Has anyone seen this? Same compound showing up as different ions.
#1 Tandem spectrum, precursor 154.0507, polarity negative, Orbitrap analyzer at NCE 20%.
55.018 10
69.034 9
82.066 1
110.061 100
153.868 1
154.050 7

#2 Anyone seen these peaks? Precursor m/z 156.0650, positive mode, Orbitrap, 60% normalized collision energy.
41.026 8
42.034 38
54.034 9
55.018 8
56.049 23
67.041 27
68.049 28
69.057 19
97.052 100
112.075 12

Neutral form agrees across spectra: 155.0580 from 154.0507 as [M-H]-; 155.0577 from 156.0650 as [M+H]+.
- Determine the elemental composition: C7H9NO3
- What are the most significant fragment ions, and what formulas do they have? from the [M+H]+ precursor, 97.052 C5H7NO+; 69.057 C4H7N+; 68.049 C4H6N+; 67.041 C4H5N+; 56.049 C3H6N+
- Connectivity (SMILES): CCc1nc(C)c(C(=O)O)o1
